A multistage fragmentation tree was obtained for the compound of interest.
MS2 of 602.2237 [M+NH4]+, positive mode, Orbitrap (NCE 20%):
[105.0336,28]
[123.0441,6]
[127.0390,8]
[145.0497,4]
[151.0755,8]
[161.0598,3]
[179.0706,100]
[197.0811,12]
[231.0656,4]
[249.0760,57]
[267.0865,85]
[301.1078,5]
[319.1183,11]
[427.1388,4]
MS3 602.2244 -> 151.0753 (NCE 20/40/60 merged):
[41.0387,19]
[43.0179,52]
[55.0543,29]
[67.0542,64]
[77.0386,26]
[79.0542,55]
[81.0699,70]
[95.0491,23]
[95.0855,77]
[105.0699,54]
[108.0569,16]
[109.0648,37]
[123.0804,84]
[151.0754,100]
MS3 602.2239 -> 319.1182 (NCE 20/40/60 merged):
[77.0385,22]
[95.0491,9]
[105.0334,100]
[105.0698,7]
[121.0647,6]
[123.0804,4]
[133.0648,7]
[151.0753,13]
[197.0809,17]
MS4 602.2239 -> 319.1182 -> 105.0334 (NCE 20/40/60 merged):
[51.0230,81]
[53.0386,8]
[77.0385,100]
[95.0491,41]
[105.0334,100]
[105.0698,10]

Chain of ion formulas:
C30H36NO12+ -(C21H25NO10)-> C9H11O2+
C30H36NO12+ -(C13H17NO6)-> C17H19O6+ -(C10H14O5)-> C7H5O+
What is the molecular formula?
C30H32O12
Output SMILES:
c1cccc(C(=O)OCC2OC(OC34CC5C6(O)CC3(C)OC(O6)C54COC(=O)c3ccccc3)C(O)C(O)C2O)c1
Record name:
Benzoylpaeoniflorin
Taxonomic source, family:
Paeoniaceae
